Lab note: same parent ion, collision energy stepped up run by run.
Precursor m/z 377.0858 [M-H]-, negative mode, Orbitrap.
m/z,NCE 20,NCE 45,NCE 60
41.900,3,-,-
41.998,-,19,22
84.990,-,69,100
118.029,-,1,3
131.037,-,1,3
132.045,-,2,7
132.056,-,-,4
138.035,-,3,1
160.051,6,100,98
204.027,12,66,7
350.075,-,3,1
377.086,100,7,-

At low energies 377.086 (C17H12F3N4O3-) dominates the spectrum; 84.990 (CF3O-) does so at high energies.
1. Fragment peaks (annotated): 160.051 C8H6N3O-, 84.990 CF3O-, 41.998 CNO-
2. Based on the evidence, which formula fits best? C17H13F3N4O3
3. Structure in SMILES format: c12cc[nH]n1c(=O)c1c(n2)CCN(C(=O)c2cccc(OC(F)(F)F)c2)C1
4. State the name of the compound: 7-[3-(trifluoromethoxy)benzoyl]-5,6,7,8-tetrahydropyrazolo[1,5-a]pyrido[4,3-d]pyrimidin-9(1H)-one
